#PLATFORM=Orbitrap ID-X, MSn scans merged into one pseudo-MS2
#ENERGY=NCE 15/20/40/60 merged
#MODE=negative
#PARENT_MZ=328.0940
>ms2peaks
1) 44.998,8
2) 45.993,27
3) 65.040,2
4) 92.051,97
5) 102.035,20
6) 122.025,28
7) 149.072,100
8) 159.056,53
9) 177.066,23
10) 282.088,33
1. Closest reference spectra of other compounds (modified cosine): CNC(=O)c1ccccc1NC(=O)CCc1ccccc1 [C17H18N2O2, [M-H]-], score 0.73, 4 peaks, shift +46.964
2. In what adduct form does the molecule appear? [M+HCOO]-
3. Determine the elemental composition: C15H13N3O3
4. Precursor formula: C16H14N3O5-
5. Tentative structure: CN1C(=O)c2ccccc2NC1c1ccc([N+](=O)[O-])cc1
